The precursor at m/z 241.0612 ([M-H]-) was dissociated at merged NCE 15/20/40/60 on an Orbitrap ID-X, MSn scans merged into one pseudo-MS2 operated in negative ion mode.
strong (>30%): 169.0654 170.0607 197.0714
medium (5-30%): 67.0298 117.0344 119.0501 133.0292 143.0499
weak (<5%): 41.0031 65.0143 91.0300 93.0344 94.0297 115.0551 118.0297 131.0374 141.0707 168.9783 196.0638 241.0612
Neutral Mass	242.0691
Precursor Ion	C13H9N2O3-
Fragments	197.0714 C12H9N2O-; 133.0292 C8H5O2-; 67.0298 C3H3N2-
Neutral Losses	CO2 (carbon dioxide) to 197.0714
Formula	C13H10N2O3
Rdbe	10
Smiles	O=C(O)c1oc2ccccc2c1Cn1cccn1
